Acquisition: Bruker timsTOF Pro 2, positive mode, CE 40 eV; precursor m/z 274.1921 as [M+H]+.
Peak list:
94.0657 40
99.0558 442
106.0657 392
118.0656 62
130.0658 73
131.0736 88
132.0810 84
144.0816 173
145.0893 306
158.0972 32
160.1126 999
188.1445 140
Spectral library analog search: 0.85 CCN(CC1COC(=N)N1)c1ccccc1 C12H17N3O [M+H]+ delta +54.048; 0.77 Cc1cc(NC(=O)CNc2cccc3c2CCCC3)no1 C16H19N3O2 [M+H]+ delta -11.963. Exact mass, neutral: 273.1841. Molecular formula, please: C16H23N3O. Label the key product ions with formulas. 188.1445 C13H18N+; 160.1126 C11H14N+; 145.0893 C10H11N+; 144.0816 C10H10N+; 132.0810 C9H10N+; 131.0736 C9H9N+; 106.0657 C7H8N+; 99.0558 C4H7N2O+. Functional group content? aniline nitrogen, urea, benzene ring. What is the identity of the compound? 1-({2-[(1-cyclobutylethyl)amino]phenyl}methyl)imidazolidin-2-one. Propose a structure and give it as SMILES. CC(Nc1ccccc1CN1CCNC1=O)C1CCC1.
